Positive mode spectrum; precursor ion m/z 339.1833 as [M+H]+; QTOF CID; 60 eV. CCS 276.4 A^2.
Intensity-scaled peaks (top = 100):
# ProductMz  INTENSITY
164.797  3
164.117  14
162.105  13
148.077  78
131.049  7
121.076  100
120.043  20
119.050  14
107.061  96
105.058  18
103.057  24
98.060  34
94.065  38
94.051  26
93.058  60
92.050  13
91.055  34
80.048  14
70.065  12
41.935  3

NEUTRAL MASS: 338.1743
PRECURSOR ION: C19H23N4O2+
FRAGMENTS: 148.077 C9H10NO+; 121.076 C7H9N2+; 107.061 C6H7N2+
DIAGNOSTIC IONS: 91.055 = benzyl/tropylium
FORMULA: C19H22N4O2
RDBE: 11
GROUPS: amide, secondary amine, aniline nitrogen, benzene ring, pyridine, piperazine
SMILES: O=C(C1NCCOc2ccccc21)N1CCN(c2ccncc2)CC1
NAME: 5-[4-(pyridin-4-yl)piperazine-1-carbonyl]-2,3,4,5-tetrahydro-1,4-benzoxazepine
